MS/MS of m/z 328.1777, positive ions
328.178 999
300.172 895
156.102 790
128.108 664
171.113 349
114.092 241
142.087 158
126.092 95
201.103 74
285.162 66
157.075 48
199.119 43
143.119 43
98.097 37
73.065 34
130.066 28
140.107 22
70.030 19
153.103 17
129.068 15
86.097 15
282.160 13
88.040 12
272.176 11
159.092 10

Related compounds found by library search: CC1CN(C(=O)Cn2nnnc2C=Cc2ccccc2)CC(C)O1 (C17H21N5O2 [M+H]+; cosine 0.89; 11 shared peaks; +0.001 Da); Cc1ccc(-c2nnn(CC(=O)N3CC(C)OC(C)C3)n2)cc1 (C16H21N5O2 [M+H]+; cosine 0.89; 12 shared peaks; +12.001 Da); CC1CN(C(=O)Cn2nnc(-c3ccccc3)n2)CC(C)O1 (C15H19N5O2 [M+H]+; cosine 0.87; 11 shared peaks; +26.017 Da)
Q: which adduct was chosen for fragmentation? [M+H]+
Candidate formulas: C14H30FNO2S2 (+0.7 ppm), C17H21N5O2 (+2.7 ppm), C12H27FN3O4P (-5.8 ppm), C10H26N5O5P (+10.0 ppm); 30 CHNOPSFCl formulas within 10 ppm
What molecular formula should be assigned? C17H21N5O2
Composition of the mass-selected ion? C17H22N5O2+
2D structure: CC1(C)CN(C(=O)Cn2nnnc2C=Cc2ccccc2)CCO1
Which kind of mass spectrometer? Bruker timsTOF Pro 2
Energy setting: 20 eV
Collision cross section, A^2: 189.5
